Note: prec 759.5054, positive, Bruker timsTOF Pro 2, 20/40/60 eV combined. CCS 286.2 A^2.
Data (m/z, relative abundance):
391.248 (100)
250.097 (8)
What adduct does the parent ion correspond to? [2M+Na]+. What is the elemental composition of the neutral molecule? C22H32N4O. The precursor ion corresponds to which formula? C44H64N8NaO2+. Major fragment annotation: 250.097 C15H12N3O+. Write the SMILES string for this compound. CN(C(=O)NCCc1nccn1Cc1ccccc1)C1CCC(C)(C)CC1.
